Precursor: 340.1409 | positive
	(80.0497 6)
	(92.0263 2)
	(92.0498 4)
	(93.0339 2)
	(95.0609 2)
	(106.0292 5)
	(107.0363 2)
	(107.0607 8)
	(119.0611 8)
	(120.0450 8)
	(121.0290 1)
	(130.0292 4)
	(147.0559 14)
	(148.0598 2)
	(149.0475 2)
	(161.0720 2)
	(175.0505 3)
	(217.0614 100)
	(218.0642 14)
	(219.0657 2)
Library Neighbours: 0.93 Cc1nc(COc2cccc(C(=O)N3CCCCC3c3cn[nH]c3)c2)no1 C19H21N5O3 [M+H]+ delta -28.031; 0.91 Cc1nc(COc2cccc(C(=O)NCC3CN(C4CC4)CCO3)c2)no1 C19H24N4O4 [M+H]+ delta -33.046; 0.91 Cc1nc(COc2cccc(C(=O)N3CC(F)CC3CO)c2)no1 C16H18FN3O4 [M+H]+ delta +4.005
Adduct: [M+H]+
Formula: C17H17N5O3
Fragments: 217.0614 C11H9N2O3+, 147.0559 C8H7N2O+, 107.0607 C6H7N2+
Smiles: Cc1nc(COc2cccc(C(=O)N3CCc4[nH]ncc4C3)c2)no1
Instrument: Bruker timsTOF Pro 2
Collision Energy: 40 eV
Ccs: 180.4
